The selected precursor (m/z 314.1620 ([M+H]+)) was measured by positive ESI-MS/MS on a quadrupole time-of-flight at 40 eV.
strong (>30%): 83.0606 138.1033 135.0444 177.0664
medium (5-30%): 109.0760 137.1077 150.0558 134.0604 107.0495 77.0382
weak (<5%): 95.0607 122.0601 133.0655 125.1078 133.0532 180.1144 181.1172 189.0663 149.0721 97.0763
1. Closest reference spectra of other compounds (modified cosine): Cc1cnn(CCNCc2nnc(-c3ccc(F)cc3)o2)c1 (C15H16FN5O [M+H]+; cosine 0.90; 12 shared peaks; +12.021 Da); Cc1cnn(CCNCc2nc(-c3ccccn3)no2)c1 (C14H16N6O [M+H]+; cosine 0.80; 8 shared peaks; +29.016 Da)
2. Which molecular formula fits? C16H19N5O2
3. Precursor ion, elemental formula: C16H20N5O2+
4. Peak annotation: 177.0664 C9H9N2O2+, 138.1033 C7H12N3+, 109.0760 C6H9N2+, 107.0495 C7H7O+, 83.0606 C4H7N2+
5. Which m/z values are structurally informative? 77.0382 = phenyl
6. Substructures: methoxy, secondary amine, benzene ring, pyrazole
7. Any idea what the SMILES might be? c1cc(OC)ccc1-c1nnc(CNCCn2cc(C)cn2)o1
